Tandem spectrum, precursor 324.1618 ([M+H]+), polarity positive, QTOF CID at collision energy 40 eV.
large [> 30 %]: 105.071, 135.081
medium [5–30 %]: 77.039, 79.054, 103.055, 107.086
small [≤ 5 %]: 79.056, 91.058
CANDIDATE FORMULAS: C17H25NO3S (-3.1 ppm), C15H19F2N5O (-3.8 ppm), C13H27ClN3O2P (+4.9 ppm), C14H26FNO4S (-6.6 ppm), C13H24F2N3O2P (-9.0 ppm); 29 CHNOPSFCl formulas within 10 ppm
FORMULA: C17H25NO3S
PRECURSOR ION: C17H26NO3S+
DIAGNOSTIC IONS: 77.039 = phenyl
GROUPS: amide; methoxy; benzene ring
SMILES: c1(C)ccc(OC)c(CS(=O)C(C)C(=O)NC2CCCC2)c1
